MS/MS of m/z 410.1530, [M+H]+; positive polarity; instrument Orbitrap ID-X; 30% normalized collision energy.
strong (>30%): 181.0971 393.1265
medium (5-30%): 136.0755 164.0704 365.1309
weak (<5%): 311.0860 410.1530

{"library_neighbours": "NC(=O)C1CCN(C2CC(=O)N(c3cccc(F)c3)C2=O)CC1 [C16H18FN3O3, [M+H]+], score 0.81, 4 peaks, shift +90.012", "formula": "C22H23N3O3S", "precursor_ion": "C22H24N3O3S+", "neutral_losses": "H3N (ammonia) to 393.1265, CH3NO (formamide (or NH3 + CO)) to 365.1309", "rdbe": "13", "smiles": "NC(=O)C1CCN(C2CC(=O)N(c3ccccc3Sc3ccccc3)C2=O)CC1", "name": "1-{2,5-dioxo-1-[2-(phenylsulfanyl)phenyl]pyrrolidin-3-yl}piperidine-4-carboxamide"}
